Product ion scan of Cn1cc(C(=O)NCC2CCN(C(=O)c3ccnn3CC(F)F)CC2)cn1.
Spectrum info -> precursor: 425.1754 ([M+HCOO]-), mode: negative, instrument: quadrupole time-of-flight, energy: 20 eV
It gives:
    339.157 : 25 <C17H19N6O2->
    359.163 : 100 <C17H20FN6O2->
    379.171 : 6 <C17H21F2N6O2->
    425.177 : 11
